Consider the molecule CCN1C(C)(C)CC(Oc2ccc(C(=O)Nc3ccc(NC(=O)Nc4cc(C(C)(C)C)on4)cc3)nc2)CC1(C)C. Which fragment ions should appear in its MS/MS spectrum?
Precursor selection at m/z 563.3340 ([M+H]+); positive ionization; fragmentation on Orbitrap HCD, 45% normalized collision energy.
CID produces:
- High [above 30% of base peak]: 86.096
- Mid [5-30%]: 58.065 / 112.112 / 140.034 / 141.102 / 206.081 / 275.151
- Low [below 5%]: 81.069 / 123.117 / 168.175 / 230.092 / 256.072
